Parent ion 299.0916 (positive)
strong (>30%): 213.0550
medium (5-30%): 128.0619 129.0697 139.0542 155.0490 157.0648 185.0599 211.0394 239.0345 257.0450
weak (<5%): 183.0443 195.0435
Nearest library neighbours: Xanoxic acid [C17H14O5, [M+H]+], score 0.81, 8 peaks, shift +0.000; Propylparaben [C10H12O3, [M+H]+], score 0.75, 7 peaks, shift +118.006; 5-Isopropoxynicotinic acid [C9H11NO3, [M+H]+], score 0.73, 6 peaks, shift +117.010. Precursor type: [M+H]+. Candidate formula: C17H14O5. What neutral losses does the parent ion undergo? C3H6 (propene) to 257.0450. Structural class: Organoheterocyclic compounds > Benzopyrans > 1-benzopyrans. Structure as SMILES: CC(C)Oc1ccc2c(=O)c3cc(C(=O)O)ccc3oc2c1. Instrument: Orbitrap ID-X. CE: NCE 60.
